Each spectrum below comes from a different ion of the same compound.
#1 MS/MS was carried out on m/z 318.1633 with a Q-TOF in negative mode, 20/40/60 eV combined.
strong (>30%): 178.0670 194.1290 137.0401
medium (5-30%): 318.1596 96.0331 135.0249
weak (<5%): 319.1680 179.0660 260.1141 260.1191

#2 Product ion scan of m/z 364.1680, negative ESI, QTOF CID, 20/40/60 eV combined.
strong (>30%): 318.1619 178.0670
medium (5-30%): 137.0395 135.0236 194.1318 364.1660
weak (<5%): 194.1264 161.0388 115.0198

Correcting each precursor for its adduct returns 319.1706 from 318.1633 as [M-H]-; 319.1698 from 364.1680 as [M+HCOO]-.
- Anyone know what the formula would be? C17H22FN3O2
- Main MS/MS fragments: from the [M-H]- precursor, 96.0331 C4H4N2O-
- Molecular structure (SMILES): CC(NC(=O)NC1CCN(C)CC1)c1cc2cc(F)ccc2o1
